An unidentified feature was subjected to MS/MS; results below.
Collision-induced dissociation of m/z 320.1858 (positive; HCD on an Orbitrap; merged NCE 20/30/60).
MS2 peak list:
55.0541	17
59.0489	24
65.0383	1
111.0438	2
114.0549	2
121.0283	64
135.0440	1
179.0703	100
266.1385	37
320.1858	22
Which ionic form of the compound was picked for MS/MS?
[M+H]+
Determine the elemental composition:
C18H25NO4
Which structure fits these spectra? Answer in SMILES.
C(COc1ccc(C(=O)N2CCC(OCC3CC3)C2)cc1)OC
